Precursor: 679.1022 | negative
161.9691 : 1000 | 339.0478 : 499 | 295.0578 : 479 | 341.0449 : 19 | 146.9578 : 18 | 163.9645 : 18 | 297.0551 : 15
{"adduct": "[2M-H]-", "formula": "C14H16N2O4S2", "fragments": "339.0478 C14H15N2O4S2-, 295.0578 C13H15N2O2S2-, 161.9691 C4H4NO2S2-", "smiles": "Cc1ccc(C(C)(C)NS(=O)(=O)c2csc(C(=O)O)c2)cn1", "instrument": "Bruker timsTOF Pro 2", "collision_energy": "stepped 20/40/60 eV", "ccs": "250.9"}
